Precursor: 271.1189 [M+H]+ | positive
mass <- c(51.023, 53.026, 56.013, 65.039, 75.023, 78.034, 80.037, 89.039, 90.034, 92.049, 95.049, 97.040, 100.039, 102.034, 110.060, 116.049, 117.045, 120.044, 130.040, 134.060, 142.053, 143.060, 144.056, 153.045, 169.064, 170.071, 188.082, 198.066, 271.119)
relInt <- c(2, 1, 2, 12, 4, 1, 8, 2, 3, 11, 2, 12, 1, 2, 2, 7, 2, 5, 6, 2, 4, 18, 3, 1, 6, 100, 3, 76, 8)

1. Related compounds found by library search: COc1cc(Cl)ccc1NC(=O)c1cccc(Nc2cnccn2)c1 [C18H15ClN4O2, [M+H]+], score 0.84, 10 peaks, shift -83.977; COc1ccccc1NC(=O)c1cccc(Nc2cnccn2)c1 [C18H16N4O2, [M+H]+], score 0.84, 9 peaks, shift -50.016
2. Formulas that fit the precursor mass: C14H14N4O2 (-0.2 ppm), C14H22OS2 (+1.5 ppm), C8H20Cl2N6 (-3.8 ppm); 12 CHNOPSFCl formulas within 5 ppm
3. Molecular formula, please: C14H14N4O2
4. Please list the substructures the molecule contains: amide; alcohol; aniline nitrogen; benzene ring; pyrimidine
5. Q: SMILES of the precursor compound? O=C(c1cccc(Nc2ncccn2)c1)N1CC(O)C1
6. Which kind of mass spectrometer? Orbitrap ID-X, MSn scans merged into one pseudo-MS2
7. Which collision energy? NCE 20/30/40/60 merged
